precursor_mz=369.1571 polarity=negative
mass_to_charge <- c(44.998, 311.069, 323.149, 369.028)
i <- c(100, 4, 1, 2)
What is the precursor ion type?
[M+HCOO]-
Which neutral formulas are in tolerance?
C10H22ClFN8O (0.0 ppm), C9H22FN8O2P (+0.5 ppm), C18H20N4O2 (+0.8 ppm), C15H21FN4O3 (-2.7 ppm), C13H21ClN8 (+3.5 ppm); 18 CHNOPSFCl formulas within 5 ppm
Assigned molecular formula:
C18H20N4O2
Suggested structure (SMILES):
c1(-c2ccccc2)ncncc1C(=O)N1CCCC(C(=O)NC)C1
Instrument:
Orbitrap ID-X
Collision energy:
NCE 20
